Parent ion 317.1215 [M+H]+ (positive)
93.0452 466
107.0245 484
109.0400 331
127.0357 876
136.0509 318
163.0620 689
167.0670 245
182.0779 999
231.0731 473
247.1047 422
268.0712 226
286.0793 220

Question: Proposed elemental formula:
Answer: C16H14F2N4O
Question: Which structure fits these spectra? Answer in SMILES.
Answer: Cc1noc2ncnc(N3CCC(c4c(F)cccc4F)C3)c12
Question: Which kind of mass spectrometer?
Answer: Bruker timsTOF Pro 2
Question: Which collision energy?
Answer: 40 eV
Question: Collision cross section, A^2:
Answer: 170.6
